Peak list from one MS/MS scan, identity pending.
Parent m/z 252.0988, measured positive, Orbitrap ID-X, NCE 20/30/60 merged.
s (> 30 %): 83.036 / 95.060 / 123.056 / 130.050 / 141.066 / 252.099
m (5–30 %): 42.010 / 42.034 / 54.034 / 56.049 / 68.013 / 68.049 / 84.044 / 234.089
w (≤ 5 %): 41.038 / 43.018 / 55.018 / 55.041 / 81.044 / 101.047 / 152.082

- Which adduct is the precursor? [M+H]+
- State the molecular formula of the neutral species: C11H13N3O4
- Name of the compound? (6-methyl-4-oxo-1,4-dihydropyridazin-3-yl)methyl 5-oxopyrrolidine-3-carboxylate
- Suggested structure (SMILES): Cc1cc(=O)c(COC(=O)C2CNC(=O)C2)n[nH]1
